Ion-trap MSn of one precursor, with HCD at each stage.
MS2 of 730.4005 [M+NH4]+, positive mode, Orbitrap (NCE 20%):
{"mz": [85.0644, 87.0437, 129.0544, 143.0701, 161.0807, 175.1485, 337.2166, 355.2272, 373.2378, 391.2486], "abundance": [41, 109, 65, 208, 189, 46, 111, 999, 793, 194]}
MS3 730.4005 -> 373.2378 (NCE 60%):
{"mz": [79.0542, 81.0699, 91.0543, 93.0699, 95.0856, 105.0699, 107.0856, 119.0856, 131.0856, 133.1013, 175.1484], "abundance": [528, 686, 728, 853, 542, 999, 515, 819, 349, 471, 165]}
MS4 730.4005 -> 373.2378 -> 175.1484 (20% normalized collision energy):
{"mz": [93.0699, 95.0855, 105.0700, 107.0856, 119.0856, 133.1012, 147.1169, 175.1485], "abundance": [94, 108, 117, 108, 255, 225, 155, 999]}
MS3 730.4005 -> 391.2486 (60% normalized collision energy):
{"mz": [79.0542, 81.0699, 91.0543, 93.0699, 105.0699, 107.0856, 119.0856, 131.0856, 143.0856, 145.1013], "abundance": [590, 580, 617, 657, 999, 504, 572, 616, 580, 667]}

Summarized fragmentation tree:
C36H60NO14+ -(C13H27NO10)-> C23H33O4+ -(C10H14O4)-> C13H19+
C36H60NO14+ -(C13H25NO9)-> C23H35O5+
Question: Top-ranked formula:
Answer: C36H56O14
Question: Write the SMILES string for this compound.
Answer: COC1C(O)C(OC2CC(O)C3(C)C(CCC4C3CCC3(C)C(C5=CC(=O)OC5)CCC43O)C2)OC(C)C1OC1OC(CO)C(O)C(O)C1O
Question: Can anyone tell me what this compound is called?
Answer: Acobioside a
